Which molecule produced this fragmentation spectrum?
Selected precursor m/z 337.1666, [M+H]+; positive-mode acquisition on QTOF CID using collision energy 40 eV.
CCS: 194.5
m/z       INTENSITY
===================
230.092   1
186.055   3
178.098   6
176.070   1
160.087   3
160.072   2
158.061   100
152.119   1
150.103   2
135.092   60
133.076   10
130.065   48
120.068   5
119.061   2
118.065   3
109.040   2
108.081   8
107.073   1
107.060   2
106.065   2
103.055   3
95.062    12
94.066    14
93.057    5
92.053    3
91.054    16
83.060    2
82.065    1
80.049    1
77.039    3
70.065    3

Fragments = 158.061 C10H8NO+, 135.092 C8H11N2+, 133.076 C8H9N2+, 130.065 C9H8N+, 108.081 C7H10N+, 95.062 C5H7N2+, 94.066 C6H8N+, 91.054 C7H7+
Formula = C19H20N4O2
Groups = amide, benzene ring, pyrrolidine, pyrazole
Smiles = Cc1ccc(-c2cc(C(=O)N3CCCC3c3cnn(C)c3)on2)cc1
